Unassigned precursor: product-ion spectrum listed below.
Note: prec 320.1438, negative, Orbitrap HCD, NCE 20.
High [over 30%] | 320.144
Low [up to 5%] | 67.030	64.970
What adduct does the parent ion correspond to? [M-H]-. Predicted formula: C16H23N3O2S. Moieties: sulfonamide; benzene ring; imidazole. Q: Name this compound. N-(3-Imidazol-1-yl-propyl)-2,3,5,6-tetramethyl-benzenesulfonamide. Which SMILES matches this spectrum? Cc1cc(C)c(C)c(S(=O)(=O)NCCCn2ccnc2)c1C.
